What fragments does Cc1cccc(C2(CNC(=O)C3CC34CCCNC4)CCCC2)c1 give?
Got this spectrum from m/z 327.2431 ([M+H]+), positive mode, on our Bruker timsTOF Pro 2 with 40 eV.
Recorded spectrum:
173.1327[3] "C13H17+", 138.0921[6] "C8H12NO+", 110.0971[2] "C7H12N+", 105.0710[29] "C8H9+", 96.0816[100] "C6H10N+", 84.0817[7] "C5H10N+", 81.0583[5] "C5H7N+", 80.0504[4] "C5H6N+", 79.0554[3] "C6H7+", 77.0398[2] "C6H5+"
